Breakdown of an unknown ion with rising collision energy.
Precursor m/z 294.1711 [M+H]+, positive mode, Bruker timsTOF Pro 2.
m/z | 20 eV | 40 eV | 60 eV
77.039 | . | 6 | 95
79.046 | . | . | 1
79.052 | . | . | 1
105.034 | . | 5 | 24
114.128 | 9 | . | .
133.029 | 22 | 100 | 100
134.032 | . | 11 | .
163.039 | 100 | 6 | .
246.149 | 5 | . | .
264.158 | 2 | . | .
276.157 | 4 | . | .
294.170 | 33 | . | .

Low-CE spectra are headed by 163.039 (C9H7O3+); high-CE spectra are headed by 133.029 (C8H5O2+).
{"formula": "C16H23NO4", "smiles": "c12cc(C(=O)NCC(CC)(CC)CO)ccc1OCOC2"}
